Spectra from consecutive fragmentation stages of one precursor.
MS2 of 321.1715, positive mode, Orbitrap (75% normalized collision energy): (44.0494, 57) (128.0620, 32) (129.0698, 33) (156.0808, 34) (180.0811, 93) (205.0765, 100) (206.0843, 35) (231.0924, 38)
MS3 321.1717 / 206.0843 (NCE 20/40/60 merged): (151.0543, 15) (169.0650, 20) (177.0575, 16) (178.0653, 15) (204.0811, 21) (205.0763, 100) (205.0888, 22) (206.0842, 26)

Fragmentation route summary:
C19H21N4O+, minus C5H11N2O gives C14H10N2+
1. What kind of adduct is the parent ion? [M+H]+
2. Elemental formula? C19H20N4O
3. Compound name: Niraparib
4. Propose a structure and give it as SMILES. NC(=O)c1cccc2cn(-c3ccc(C4CCCNC4)cc3)nc12
